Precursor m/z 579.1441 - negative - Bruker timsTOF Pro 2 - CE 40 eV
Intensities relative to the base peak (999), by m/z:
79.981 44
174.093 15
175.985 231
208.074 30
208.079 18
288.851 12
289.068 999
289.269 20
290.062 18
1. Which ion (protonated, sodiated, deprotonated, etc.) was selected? [2M-H]-
2. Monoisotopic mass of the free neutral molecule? 290.0759
3. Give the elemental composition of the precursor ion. C22H35N4O6S4-
4. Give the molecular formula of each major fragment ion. 289.068 C11H17N2O3S2-, 175.985 C5H6NO2S2-, 79.981 H2NO2S-
5. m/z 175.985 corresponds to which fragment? C5H6NO2S2-
6. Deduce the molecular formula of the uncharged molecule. C11H18N2O3S2
7. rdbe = 4
8. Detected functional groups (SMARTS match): amide, sulfonamide, thiophene
9. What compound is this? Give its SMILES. CC(C)CC(=O)NCCc1ccc(S(N)(=O)=O)s1
